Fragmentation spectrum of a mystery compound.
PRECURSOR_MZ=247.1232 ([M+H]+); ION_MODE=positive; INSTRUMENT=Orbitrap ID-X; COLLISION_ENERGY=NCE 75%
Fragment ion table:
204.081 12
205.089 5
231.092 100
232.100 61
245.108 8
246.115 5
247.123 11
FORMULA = C17H14N2
NP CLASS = Alkaloids / Tryptophan alkaloids
GROUPS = benzene ring; pyridine; indole
SMILES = Cc1c2ccncc2c(C)c2c1[nH]c1ccccc12
NAME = ellipticine
